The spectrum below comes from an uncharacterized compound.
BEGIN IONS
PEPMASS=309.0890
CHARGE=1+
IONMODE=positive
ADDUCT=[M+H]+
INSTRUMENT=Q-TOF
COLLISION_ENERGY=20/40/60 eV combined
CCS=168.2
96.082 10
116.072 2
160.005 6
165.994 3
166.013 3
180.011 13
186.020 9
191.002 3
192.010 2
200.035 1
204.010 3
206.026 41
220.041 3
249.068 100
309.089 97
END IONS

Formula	C12H15F3N2O2S
Smiles	O=C(O)CCN1CCCC(c2nc(C(F)(F)F)cs2)C1
